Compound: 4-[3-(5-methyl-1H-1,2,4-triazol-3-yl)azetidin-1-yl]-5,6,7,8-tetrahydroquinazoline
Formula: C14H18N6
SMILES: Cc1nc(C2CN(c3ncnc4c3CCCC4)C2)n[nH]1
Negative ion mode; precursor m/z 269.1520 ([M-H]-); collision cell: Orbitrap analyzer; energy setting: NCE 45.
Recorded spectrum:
mz_values = [95.0484, 96.0562, 108.0562, 146.0717, 147.0921, 148.0874, 158.0716, 174.1030, 269.1511]
intensity_values = [2, 50, 100, 3, 3, 35, 3, 14, 5]
